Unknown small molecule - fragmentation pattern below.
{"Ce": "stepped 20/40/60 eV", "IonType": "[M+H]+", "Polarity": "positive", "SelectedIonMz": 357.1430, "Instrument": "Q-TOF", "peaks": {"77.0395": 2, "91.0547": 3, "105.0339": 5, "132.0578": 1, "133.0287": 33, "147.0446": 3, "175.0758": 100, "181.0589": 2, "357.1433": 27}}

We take [M+H]+, so the intact neutral weighs 357.1430 - 1.0073 = 356.1357 Da.
formula_candidates=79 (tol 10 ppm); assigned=C17H19F3N2O3; error=+2.7 ppm; rdbe=8
Which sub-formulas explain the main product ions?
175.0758 C11H11O2+, loss of C6H9F3N2O
133.0287 C8H5O2+, loss of C9H15F3N2O
105.0339 C7H5O+, loss of C10H15F3N2O2; benzoyl
Taken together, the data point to c1(C(=O)N2CCN(CC(F)(F)F)C(=O)C2)cccc2c1OCC2(C)C (C17H19F3N2O3).
Be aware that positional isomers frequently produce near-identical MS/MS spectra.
